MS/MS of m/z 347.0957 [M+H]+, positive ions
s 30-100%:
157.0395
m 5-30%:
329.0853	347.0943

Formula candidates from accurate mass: C18H16ClFN2O2 (0.0 ppm), C19H14N4OS (-1.2 ppm), C9H19ClN4O8 (-2.1 ppm); 50 CHNOPSFCl formulas within 5 ppm
State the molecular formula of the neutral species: C19H14N4OS
What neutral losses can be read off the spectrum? H2O (water) to 329.0853
Which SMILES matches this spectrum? c1cnc2ccc(C(=O)Nc3ccccc3-c3csc(C)n3)cc2n1
Which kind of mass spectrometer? Orbitrap ID-X
Collision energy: NCE 30%
